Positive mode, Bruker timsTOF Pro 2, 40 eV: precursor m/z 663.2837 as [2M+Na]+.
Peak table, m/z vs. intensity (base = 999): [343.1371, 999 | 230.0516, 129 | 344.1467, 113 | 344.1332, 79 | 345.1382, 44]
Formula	C13H19F3N4O2
Rdbe	5
Smiles	C1(CC(=O)Nc2ccn(CC(F)(F)F)n2)COCCN1CC
Name	2-(4-ethylmorpholin-3-yl)-N-[1-(2,2,2-trifluoroethyl)-1H-pyrazol-3-yl]acetamide
